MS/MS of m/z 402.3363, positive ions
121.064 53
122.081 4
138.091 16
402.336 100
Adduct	[M+H]+
Candidate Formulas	C26H43NO2 (-0.9 ppm), C21H44ClN5 (+1.2 ppm), C19H43N7S (-2.6 ppm), C19H40FN7O (+3.0 ppm), C23H44FNO3 (-3.7 ppm)
Formula	C26H43NO2
Fragments	138.091 C8H12NO+; 121.064 C8H9O+
Class	Benzenoids / Phenol ethers
Name	(9Z)-N-[(3-Methoxyphenyl)methyl]-9-octadecenamide
Smiles	N(Cc1cccc(OC)c1)C(=O)CCCCCCCC=CCCCCCCCC
Instrument	Orbitrap ID-X
Collision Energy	NCE 20%
